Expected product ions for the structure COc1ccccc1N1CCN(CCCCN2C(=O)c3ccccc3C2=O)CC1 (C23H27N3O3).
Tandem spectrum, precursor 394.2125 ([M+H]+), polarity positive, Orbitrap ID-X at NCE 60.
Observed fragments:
118.065 9 C8H8N+
119.073 3 C8H9N+
120.044 15 C7H6NO+
121.052 12 C7H7NO+
150.091 21 C9H12NO+
160.039 100 C9H6NO2+
190.110 10 C11H14N2O+
202.086 7 C12H12NO2+
